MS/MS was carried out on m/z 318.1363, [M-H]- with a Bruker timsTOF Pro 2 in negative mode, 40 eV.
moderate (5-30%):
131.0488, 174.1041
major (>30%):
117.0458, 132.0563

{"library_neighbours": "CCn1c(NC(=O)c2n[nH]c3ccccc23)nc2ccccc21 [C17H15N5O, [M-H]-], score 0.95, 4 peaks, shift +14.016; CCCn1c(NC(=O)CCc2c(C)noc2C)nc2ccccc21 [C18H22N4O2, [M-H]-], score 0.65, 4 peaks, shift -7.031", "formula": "C18H17N5O", "precursor_ion": "C18H16N5O-", "fragments": "174.1041 C10H12N3-, 132.0563 C7H6N3-, 117.0458 C7H5N2-", "smiles": "CCCn1c(NC(=O)c2n[nH]c3ccccc23)nc2ccccc21"}
